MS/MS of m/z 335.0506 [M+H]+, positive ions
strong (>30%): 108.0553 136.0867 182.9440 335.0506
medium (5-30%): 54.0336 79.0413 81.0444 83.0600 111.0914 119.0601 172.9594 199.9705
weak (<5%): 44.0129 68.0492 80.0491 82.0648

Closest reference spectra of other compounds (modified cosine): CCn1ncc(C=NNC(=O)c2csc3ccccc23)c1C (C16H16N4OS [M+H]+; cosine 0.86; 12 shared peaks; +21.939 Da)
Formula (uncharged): C14H15BrN4O
Assigned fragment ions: 182.9440 C7H4BrO+, 136.0867 C7H10N3+, 111.0914 C6H11N2+, 108.0553 C5H6N3+, 81.0444 C4H5N2+
Identify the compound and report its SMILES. CCn1ncc(C=NNC(=O)c2cccc(Br)c2)c1C
Instrument: Orbitrap ID-X
CE: merged NCE 20/30/60
